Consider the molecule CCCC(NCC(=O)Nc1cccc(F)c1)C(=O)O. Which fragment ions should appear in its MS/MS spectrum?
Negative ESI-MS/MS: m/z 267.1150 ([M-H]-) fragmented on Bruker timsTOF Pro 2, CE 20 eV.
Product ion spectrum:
{"mz": [101.0608,110.0415,112.0761,114.0551,128.0714,156.0661,165.0469,167.0626,221.1095,223.1257,267.1158],
 "rel": [51,221,71,26,195,74,126,146,168,403,1000],
 "ann": ["C5H9O2-","C6H5FN-","C6H10NO-","C5H8NO2-","C6H10NO2-","C7H10NO3-","C8H6FN2O-","C8H8FN2O-","C12H14FN2O-","C12H16FN2O-","C13H16FN2O3-"]}
CCS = 161.2
